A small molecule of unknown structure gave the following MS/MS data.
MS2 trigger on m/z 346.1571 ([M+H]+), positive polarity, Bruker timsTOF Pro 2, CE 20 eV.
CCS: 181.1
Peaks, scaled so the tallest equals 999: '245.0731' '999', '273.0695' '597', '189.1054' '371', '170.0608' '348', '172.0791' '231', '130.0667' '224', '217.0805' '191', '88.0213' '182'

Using [M+H]+, the arithmetic 346.1571 - 1.0073 gives 345.1498 Da for M.
For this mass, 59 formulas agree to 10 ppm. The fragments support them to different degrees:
C11H26ClFN5O2P +0.5 ppm, 94%
C15H21F2N3O4 -0.5 ppm, 94%
C18H23N3O2S -3.7 ppm, 100%
C14H19N9S +4.1 ppm, 100%
C10H25ClFN7OS -4.5 ppm, 94%
Both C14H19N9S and C18H23N3O2S rationalize the MS/MS pattern to the same extent, and the correct formula is C18H23N3O2S (-3.7 ppm, RDBE 9).
Consistent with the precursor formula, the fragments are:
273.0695 C14H13N2O2S+, loss of C4H11N
245.0731 C13H13N2OS+, loss of C5H11NO
217.0805 C12H13N2S+, loss of C6H11NO2
189.1054 C8H17N2OS+, loss of C10H7NO
172.0791 C8H14NOS+, loss of C10H10N2O
170.0608 C11H8NO+, loss of C7H16N2OS
130.0667 C9H8N+, loss of C9H16N2O2S; indolylmethyl (quinolinium)
88.0213 C3H6NS+, loss of C15H18N2O2
Fragment-to-structure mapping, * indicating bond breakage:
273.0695 *C(=O)C1CSCN1C(=O)Cc1c[nH]c2ccccc12
245.0731 *C1CSCN1C(=O)Cc1c[nH]c2ccccc12
189.1054 *N1CSCC1C(=O)NC(C)CC
172.0791 *CSCC(*)C(=O)NC(C)CC
Conclusion: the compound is CCC(C)NC(=O)C1CSCN1C(=O)Cc1c[nH]c2ccccc12, formula C18H23N3O2S.
